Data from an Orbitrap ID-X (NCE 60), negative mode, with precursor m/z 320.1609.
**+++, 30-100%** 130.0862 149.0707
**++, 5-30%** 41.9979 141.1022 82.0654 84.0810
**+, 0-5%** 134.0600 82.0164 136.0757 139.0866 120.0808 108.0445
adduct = [M-H]-
formula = C16H23N3O4
smiles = c12cc(=O)n(CC(=O)NC(CC(C)C)C(=O)O)nc1CCCC2
